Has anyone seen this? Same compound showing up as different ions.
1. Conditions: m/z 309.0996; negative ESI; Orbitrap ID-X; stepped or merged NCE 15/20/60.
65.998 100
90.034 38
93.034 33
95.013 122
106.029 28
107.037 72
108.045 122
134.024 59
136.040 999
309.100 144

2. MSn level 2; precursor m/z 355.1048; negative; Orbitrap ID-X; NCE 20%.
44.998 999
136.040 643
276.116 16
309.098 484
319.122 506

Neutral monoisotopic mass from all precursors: 310.1069 from 309.0996 as [M-H]-; 310.1066 from 355.1048 as [M+HCOO]-.
Write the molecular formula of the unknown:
C16H14N4O3
Identify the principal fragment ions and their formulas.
from the [M+HCOO]- precursor, 309.098 C16H13N4O3-, 44.998 CHO2-
Canonical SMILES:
c12cc(NC(=O)NCc3cnn4ccccc34)ccc1OCO2
